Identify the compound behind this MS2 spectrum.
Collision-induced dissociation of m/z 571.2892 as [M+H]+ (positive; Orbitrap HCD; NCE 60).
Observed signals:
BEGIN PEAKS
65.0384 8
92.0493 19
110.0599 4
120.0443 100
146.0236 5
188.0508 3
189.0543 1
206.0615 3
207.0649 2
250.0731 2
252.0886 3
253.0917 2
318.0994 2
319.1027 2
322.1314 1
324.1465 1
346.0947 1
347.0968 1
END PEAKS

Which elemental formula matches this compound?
C29H34N10O3
Putative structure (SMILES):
CCn1nnc2c(N3CCOCC3)nc(-c3ccc(NC(=O)Nc4ccc(C(=O)N5CCN(C)CC5)cc4)cc3)nc21
